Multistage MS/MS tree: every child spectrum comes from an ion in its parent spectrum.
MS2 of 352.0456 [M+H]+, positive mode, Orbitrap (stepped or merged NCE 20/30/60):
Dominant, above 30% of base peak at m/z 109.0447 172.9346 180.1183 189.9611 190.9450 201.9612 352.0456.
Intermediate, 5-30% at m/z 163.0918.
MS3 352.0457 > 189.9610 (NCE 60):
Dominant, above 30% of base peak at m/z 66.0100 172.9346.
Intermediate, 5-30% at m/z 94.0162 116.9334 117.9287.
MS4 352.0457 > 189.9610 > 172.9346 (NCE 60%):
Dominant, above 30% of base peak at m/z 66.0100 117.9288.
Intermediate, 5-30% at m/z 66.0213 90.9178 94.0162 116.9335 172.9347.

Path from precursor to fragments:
C15H16BrFN3O+ -(C11H11F)-> C4H5BrN3O+ -(H3N)-> C4H2BrN2O+
Q: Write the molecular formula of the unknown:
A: C15H15BrFN3O
Q: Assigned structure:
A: O=C(c1[nH]ncc1Br)N1CCCC1Cc1cccc(F)c1
